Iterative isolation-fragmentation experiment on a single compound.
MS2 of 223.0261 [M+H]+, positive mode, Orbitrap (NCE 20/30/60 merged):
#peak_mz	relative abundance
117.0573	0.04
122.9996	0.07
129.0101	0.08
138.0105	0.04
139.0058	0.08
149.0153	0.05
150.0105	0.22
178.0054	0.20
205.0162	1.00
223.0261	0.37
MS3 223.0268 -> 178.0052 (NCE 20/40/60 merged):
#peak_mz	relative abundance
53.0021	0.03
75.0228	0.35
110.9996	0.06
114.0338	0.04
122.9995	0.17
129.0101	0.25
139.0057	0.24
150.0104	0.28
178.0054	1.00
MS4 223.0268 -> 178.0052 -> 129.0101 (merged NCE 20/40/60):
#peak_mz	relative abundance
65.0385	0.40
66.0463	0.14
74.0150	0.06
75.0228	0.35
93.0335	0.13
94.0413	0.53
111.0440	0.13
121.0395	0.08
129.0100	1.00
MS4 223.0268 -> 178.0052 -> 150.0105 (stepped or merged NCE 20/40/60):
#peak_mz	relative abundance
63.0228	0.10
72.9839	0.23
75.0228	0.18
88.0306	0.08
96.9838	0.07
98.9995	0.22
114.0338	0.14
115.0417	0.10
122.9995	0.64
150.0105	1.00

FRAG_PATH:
C10H8ClN2O2+ -(CH3NO)-> C9H5ClNO+ -(CO)-> C8H5ClN+
Q: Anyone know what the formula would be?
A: C10H7ClN2O2
Q: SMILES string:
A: O=C(O)c1cn[nH]c1-c1ccc(Cl)cc1
